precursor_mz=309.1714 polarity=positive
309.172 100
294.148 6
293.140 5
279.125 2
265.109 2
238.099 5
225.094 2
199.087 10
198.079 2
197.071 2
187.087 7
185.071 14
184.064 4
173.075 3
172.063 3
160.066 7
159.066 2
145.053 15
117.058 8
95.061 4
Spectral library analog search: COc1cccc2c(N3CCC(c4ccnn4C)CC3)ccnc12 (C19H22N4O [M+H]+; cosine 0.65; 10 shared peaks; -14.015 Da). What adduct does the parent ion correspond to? [M+H]+. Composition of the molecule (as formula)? C18H20N4O. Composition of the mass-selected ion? C18H21N4O+. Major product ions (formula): 294.148 C17H18N4O+, 199.087 C12H11N2O+, 187.087 C11H11N2O+, 185.071 C11H9N2O+, 117.058 C8H7N+. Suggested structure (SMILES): C1CN(c2ccnc3c(OC)cccc23)CCC1c1ccn[nH]1. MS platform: Bruker timsTOF Pro 2. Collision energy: 20/40/60 eV combined. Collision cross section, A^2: 173.9.
